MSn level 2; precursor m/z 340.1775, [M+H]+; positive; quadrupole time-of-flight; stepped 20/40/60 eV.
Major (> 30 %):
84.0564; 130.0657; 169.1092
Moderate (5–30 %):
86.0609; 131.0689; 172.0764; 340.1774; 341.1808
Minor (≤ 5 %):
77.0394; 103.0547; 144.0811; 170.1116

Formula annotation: C18H21N5O2. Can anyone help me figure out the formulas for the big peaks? 172.0764 C11H10NO+; 169.1092 C7H13N4O+; 130.0657 C9H8N+; 86.0609 C4H8NO+; 84.0564 C3H6N3+. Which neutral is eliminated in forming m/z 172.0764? C7H12N4O. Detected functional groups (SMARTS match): amide, benzene ring, indole, morpholine. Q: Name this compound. 3-(1H-indol-5-yl)-1-[3-(1-methyl-1H-1,2,4-triazol-5-yl)morpholin-4-yl]propan-1-one. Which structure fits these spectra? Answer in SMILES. Cn1ncnc1C1COCCN1C(=O)CCc1ccc2[nH]ccc2c1.
